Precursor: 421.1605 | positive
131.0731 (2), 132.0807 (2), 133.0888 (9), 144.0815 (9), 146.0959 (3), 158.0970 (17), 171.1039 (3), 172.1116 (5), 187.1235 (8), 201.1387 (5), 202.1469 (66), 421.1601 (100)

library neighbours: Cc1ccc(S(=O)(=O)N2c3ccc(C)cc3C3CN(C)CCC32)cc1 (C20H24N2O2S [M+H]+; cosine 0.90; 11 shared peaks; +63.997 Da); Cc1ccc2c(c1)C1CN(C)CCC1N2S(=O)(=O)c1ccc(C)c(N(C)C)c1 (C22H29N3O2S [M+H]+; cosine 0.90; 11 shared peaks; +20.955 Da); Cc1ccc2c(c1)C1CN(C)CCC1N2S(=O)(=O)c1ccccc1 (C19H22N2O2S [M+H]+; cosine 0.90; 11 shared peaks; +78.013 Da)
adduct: [M+H]+
candidate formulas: C21H25FN2O4S (+3.1 ppm), C17H29Cl2F3N2O2 (-6.2 ppm), C17H28N2O8S (-8.1 ppm), C16H34FO5PS2 (-8.8 ppm), C25H24O6 (-9.7 ppm); 191 CHNOPSFCl formulas within 10 ppm
formula: C21H25FN2O4S
fragments: 202.1469 C13H18N2+; 187.1235 C12H15N2+; 133.0888 C9H11N+
rdbe: 10
groups: methoxy, tertiary amine, aniline nitrogen, sulfonamide, benzene ring, piperidine, aryl fluoride
smiles: COc1cc(F)c(S(=O)(=O)N2c3ccc(C)cc3C3CN(C)CCC32)cc1OC
name: (4aR,9bS)-5-(2-fluoro-4,5-dimethoxybenzenesulfonyl)-2,8-dimethyl-1H,2H,3H,4H,4aH,5H,9bH-pyrido[4,3-b]indole
instrument: Bruker timsTOF Pro 2
collision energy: stepped 20/40/60 eV
ccs: 197.5
